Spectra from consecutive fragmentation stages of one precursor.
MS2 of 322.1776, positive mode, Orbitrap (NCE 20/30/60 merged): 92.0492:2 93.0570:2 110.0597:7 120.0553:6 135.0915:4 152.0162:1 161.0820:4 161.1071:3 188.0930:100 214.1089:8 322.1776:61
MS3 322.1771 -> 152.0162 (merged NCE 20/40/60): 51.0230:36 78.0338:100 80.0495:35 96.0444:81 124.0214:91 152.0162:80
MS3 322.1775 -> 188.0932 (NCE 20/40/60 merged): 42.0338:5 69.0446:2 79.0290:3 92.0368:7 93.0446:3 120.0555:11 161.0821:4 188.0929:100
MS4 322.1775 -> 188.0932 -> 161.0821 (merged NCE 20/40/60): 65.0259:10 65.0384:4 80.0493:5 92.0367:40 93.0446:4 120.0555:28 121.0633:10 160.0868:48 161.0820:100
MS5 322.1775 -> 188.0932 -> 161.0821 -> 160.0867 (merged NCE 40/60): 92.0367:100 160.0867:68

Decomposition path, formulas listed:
C17H20N7+ -(C8H10N2)-> C9H10N5+ -(CHN)-> C8H9N4+
ADDUCT	[M+H]+
FORMULA	C17H19N7
SMILES	c1ccc(CN2CCN(c3ccc(-n4cccn4)nn3)CC2)nc1
